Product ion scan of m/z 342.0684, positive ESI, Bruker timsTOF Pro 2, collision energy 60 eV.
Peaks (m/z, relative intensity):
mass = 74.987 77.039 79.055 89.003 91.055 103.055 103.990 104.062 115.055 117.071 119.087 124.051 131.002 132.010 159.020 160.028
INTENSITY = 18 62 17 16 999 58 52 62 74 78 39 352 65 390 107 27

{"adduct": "[M+H]+", "candidate_formulas": "C19H13ClFNO2 (-2.2 ppm), C14H16ClN3O3S (+3.0 ppm), C8H18ClF2N3O5S (-3.7 ppm), C10H17F5NO2PS (-7.8 ppm); 104 CHNOPSFCl formulas within 10 ppm", "formula": "C14H16ClN3O3S", "fragments": "131.002 C4H4ClN2O+, 124.051 C5H6N3O+, 117.071 C9H9+, 104.062 C8H8+, 91.055 C7H7+", "smiles": "C(CC)c1ccc(S(=O)(=O)Nc2cnn(C)c(=O)c2Cl)cc1", "name": "N-(5-chloro-1-methyl-6-oxo-1,6-dihydropyridazin-4-yl)-4-propylbenzene-1-sulfonamide"}
